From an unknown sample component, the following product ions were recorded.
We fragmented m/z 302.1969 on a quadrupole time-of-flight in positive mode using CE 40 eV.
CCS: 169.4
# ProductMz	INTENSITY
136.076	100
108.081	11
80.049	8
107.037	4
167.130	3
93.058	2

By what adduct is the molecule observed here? [M+H]+. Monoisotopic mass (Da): 301.1903. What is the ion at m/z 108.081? C7H10N+. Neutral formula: C16H23N5O. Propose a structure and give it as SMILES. CCCc1[nH]ccc1C(=O)N1CCCC(Cn2ccnn2)C1. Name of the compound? 1-(2-propyl-1H-pyrrole-3-carbonyl)-3-[(1H-1,2,3-triazol-1-yl)methyl]piperidine.
